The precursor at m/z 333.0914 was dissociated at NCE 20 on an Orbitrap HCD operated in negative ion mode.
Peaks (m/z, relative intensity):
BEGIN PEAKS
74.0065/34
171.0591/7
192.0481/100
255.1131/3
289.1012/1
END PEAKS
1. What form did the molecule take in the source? [M-H]-
2. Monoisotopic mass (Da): 334.0987
3. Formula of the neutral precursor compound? C16H18N2O4S
4. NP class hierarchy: Amino acids and Peptides; β-lactams
5. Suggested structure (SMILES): CC1(C)SC2C(NC(=O)Cc3ccccc3)C(=O)N2C1C(=O)O
6. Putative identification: penicillin g
7. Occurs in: Penicillium chrysogenum, Penicillium rubrum
